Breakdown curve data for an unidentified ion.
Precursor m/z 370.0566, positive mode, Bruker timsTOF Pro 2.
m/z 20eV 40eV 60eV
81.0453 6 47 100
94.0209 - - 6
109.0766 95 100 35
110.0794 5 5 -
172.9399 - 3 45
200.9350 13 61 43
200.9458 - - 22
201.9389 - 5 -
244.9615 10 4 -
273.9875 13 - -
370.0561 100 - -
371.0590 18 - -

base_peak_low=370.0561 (C15H18BrFN3O2+); base_peak_high=81.0453 (C4H5N2+)
- What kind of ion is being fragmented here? [M+H]+
- Identify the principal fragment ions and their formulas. 273.9875 C10H10BrFNO2+, 200.9350 C7H3BrFO+, 172.9399 C6H3BrF+, 81.0453 C4H5N2+
- Which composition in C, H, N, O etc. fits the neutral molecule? C15H17BrFN3O2
- Structure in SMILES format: CCn1cc(CN(CCO)C(=O)c2cc(F)ccc2Br)cn1
